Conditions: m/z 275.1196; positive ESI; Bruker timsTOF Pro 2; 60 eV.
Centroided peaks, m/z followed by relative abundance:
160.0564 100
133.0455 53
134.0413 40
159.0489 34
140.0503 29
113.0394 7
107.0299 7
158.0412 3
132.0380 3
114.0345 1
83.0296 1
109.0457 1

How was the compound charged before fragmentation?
[M+H]+
What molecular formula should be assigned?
C15H15FN2O2
Which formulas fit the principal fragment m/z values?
160.0564 C10H7FN+; 159.0489 C10H6FN+; 158.0412 C10H5FN+
Canonical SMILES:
O=C(O)C1CCCN1Cc1ccc(F)c2cccnc12
